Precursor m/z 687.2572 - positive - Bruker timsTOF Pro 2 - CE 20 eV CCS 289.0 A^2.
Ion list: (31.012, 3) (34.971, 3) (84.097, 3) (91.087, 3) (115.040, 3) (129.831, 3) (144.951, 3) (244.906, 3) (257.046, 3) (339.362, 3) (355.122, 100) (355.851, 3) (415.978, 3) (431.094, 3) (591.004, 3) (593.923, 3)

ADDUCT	[2M+Na]+
FORMULA	C18H18F2N2O2
GROUPS	amide; methoxy; benzene ring; pyridine; pyrrolidine; aryl fluoride
SMILES	COc1ccc(CC(=O)N2CCCC2c2ccc(F)c(F)c2)nc1
